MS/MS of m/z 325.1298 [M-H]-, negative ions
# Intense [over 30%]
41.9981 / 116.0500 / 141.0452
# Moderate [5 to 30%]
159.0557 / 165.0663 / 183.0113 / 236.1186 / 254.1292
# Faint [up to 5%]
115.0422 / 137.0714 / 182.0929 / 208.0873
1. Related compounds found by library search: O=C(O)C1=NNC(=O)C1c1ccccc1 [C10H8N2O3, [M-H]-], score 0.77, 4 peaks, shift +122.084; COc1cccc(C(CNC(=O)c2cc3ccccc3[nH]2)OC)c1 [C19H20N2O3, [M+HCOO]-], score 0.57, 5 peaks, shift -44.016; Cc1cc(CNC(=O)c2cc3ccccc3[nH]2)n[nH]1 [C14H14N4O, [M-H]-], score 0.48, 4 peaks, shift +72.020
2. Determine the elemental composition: C17H18N4O3
3. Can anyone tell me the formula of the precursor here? C17H17N4O3-
4. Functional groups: amide; imide; urea; benzene ring; indole
5. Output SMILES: O=C1NC(=O)C2(CCCCC2NC(=O)c2cc3ccccc3[nH]2)N1
6. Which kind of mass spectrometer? Orbitrap ID-X
7. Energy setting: NCE 60
